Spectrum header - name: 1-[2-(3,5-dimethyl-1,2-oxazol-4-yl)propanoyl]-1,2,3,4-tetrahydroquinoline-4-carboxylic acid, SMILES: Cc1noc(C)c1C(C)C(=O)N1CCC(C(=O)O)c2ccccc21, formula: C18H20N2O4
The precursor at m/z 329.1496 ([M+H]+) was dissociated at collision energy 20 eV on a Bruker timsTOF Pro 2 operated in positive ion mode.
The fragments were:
strong (>30%): 124.0762 329.1505
medium (5-30%): 82.0655 132.0813 178.0868 283.1449
CCS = 175.0
